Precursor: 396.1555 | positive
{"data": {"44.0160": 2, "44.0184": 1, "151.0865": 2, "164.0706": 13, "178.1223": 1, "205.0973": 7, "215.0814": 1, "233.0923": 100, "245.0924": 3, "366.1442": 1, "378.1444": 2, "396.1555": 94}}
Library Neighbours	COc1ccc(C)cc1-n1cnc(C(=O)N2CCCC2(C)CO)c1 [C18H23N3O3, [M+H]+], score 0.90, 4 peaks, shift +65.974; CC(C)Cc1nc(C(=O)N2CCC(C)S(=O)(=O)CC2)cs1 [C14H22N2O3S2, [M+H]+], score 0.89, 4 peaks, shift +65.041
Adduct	[M+H]+
Formula	C21H21N3O5
Precursor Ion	C21H22N3O5+
Fragments	233.0923 C12H13N2O3+, 205.0973 C11H13N2O2+, 164.0706 C9H10NO2+
Smiles	O=C(Nc1cnc2c(c1)COCC2)C1CC(=O)N(c2ccc3c(c2)OCCO3)C1
Instrument	Orbitrap ID-X
Collision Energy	20% (normalized)
